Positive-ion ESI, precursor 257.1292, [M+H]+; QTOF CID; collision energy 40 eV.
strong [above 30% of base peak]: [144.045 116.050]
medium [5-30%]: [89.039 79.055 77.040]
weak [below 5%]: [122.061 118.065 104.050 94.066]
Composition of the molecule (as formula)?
C15H16N2O2
Proposed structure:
O=C(c1cc2ccccn2c1)N1CC(O)C2(CC2)C1
